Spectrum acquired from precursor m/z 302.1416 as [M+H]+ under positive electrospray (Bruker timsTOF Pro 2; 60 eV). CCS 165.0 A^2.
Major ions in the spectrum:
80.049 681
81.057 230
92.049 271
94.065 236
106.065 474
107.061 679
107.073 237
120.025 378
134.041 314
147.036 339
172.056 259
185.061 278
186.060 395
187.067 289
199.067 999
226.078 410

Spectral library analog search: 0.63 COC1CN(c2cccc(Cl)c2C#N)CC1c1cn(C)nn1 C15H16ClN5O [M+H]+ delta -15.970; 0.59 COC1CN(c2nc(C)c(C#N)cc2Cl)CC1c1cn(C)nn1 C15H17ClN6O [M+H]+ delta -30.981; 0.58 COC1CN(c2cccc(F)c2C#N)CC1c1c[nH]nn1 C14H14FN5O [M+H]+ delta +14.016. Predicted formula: C15H16FN5O. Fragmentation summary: 226.078 C13H9FN3+, 199.067 C12H8FN2+, 186.060 C11H7FN2+, 107.061 C6H7N2+, 80.049 C5H6N+. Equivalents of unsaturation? 10. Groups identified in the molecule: methoxy; aniline nitrogen; nitrile; benzene ring; pyrrolidine; aryl fluoride. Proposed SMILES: COC1CN(c2ccc(F)cc2C#N)CC1c1cn(C)nn1. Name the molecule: 5-fluoro-2-[(3S,4S)-3-methoxy-4-(1-methyl-1H-1,2,3-triazol-4-yl)pyrrolidin-1-yl]benzonitrile.
